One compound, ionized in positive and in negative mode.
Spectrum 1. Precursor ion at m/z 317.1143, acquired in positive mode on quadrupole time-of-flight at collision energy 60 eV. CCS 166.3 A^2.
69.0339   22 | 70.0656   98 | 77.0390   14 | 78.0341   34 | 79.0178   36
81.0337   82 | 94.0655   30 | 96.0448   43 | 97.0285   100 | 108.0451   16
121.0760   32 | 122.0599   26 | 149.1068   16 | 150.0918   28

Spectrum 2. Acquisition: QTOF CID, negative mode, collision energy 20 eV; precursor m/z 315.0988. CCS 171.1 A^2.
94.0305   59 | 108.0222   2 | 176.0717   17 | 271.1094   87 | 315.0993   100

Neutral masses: 316.1070 from 317.1143 as [M+H]+, 316.1061 from 315.0988 as [M-H]-.
formula	C16H16N2O5
fragments	from the [M+H]+ precursor, 97.0285 C5H5O2+, 96.0448 C5H6NO+, 81.0337 C5H5O+, 79.0178 C5H3O+, 70.0656 C4H8N+
smiles	O=C(O)C1CCCN1C(=O)c1ccc(Cn2ccccc2=O)o1
